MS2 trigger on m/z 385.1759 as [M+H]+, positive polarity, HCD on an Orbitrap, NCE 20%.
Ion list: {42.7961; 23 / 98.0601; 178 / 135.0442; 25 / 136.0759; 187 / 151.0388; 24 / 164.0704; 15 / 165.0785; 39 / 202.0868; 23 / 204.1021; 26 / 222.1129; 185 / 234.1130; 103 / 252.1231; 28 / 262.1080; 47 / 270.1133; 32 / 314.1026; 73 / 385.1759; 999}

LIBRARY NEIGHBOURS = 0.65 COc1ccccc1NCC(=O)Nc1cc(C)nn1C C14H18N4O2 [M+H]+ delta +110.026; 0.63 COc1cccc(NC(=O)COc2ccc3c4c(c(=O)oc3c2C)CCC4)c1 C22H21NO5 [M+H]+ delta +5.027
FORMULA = C21H24N2O5
SMILES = COc1ccc(NC(=O)COc2ccc(C(=O)N3CCCC3)cc2OC)cc1
